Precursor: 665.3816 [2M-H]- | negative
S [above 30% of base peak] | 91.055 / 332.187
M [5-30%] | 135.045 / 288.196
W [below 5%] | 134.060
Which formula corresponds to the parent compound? C19H27NO4. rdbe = 7. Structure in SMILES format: CC(C)(C)C1OCCCC1CNC(=O)Cc1cccc(C(=O)O)c1. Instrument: Bruker timsTOF Pro 2. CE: 60 eV. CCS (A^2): 260.6.
